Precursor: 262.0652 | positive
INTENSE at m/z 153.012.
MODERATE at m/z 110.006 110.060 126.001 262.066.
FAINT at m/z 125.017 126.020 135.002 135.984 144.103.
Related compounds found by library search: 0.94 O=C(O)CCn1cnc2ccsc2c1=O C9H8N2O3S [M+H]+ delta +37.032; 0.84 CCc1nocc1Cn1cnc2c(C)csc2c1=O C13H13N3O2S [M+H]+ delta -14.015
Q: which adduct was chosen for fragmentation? [M+H]+
Mass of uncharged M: 261.0572
Formulas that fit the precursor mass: C8H14ClF2NO4 (-0.1 ppm), C12H11N3O2S (+2.8 ppm), C10H16NO3PS (-3.6 ppm), C6H13F2N3O4S (-6.0 ppm), C7H12ClN7S (+6.1 ppm); 33 CHNOPSFCl formulas within 10 ppm
Chemical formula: C12H11N3O2S
Annotate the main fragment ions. 153.012 C6H5N2OS+, 135.984 C6H2NOS+, 110.060 C6H8NO+
What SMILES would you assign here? Cc1noc(C)c1Cn1cnc2ccsc2c1=O
Instrument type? Bruker timsTOF Pro 2
Energy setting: stepped 20/40/60 eV
Collision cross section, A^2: 214.4
